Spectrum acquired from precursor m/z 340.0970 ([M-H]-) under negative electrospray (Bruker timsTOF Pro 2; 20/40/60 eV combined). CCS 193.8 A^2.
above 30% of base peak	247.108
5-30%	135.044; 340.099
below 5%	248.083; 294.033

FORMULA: C14H19N3O5S
FRAGMENTS: 294.033 C12H10N2O5S-; 247.108 C13H15N2O3-; 135.044 C8H7O2-
SMILES: CNS(=O)(=O)N1CCN(C(=O)c2cccc3c2OCCO3)CC1
